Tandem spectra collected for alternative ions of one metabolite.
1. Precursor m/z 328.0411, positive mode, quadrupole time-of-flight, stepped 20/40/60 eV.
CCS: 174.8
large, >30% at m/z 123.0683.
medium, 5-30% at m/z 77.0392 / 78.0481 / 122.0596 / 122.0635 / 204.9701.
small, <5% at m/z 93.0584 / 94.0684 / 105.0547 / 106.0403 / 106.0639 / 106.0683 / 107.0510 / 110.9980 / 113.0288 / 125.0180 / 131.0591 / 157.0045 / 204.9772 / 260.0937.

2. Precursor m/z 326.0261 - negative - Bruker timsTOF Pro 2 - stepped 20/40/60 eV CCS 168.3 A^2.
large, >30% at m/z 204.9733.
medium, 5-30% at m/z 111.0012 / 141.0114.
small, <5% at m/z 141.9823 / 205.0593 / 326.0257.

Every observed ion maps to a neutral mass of 327.0338 from 328.0411 as [M+H]+; 327.0334 from 326.0261 as [M-H]-.
Q: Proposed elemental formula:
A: C14H14ClNO4S
Q: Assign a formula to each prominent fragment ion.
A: from the [M+H]+ precursor, 123.0683 C7H9NO+, 122.0596 C7H8NO+, 93.0584 C6H7N+, 77.0392 C6H5+
Q: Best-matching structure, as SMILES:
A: COc1ccc(S(=O)(=O)Nc2c(C)cccc2O)cc1Cl
Q: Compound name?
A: 3-chloro-N-(2-hydroxy-6-methylphenyl)-4-methoxybenzene-1-sulfonamide
